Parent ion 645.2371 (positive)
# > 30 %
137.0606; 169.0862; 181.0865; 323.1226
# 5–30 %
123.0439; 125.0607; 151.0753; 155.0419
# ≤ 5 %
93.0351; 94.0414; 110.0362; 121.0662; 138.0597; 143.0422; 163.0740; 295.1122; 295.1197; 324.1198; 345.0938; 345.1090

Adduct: [2M+H]+
Neutral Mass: 322.1140
Formula: C13H17F3N2O4
Fragments: 181.0865 C10H13O3+, 169.0862 C9H13O3+, 151.0753 C9H11O2+
Smiles: COc1cc(CNC(=O)NCC(F)(F)F)ccc1OCCO
Instrument: Bruker timsTOF Pro 2
Collision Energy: 20/40/60 eV combined
Ccs: 227.2
